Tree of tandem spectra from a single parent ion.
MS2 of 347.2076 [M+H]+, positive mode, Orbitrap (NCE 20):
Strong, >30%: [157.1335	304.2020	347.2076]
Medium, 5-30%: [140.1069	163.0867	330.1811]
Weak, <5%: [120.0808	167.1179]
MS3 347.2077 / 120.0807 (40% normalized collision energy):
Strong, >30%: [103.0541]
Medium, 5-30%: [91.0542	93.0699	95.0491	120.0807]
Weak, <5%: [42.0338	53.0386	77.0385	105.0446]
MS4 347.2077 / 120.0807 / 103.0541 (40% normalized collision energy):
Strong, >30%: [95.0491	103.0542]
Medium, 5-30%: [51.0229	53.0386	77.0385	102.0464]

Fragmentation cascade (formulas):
C18H27N4O3+, minus C10H17N3O3 gives C8H10N+, minus H3N gives C8H7+
{"formula": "C18H26N4O3", "smiles": "NC(=O)NC(Cc1ccccc1)C(=O)NCC1CN2CCCC2CO1"}
